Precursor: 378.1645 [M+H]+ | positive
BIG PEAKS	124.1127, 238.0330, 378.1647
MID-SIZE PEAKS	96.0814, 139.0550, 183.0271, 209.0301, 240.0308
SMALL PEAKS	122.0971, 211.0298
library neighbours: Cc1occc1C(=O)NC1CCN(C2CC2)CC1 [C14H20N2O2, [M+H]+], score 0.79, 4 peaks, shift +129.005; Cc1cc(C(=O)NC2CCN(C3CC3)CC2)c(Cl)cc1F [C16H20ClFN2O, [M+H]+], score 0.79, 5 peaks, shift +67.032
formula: C22H23N3OS
fragments: 238.0330 C14H8NOS+, 209.0301 C13H7NS+, 183.0271 C12H7S+, 124.1127 C8H14N+, 122.0971 C8H12N+, 96.0814 C6H10N+
smiles: N#Cc1ccccc1Sc1ccccc1C(=O)NC1CCN2CCCCC12
instrument: Bruker timsTOF Pro 2
collision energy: stepped 20/40/60 eV
ccs: 188.2
